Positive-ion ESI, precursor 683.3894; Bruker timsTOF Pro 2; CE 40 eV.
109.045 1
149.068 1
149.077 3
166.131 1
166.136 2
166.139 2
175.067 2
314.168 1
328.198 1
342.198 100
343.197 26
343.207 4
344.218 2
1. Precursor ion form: [2M+H]+
2. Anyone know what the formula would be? C20H24FN3O
3. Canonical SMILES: C1CC(Cc2cnn(C)c2)CN1C(=O)C1(c2cccc(F)c2)CCC1
